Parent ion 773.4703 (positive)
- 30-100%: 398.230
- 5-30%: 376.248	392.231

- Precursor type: [2M+Na]+
- neutral_monoisotopic_mass: 375.2410
- Suggest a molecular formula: C22H33NO4
- Which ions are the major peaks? 398.230 C22H33NNaO4+
- Which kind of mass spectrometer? Bruker timsTOF Pro 2
- Collision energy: stepped 20/40/60 eV
- CCS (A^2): 275.3
